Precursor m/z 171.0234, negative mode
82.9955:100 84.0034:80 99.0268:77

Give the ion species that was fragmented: [M-H]-. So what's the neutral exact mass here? 172.0306. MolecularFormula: C6H8N2O2S. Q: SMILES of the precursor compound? CC(C)c1nnsc1C(=O)O. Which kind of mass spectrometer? Orbitrap ID-X. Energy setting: NCE 60%.
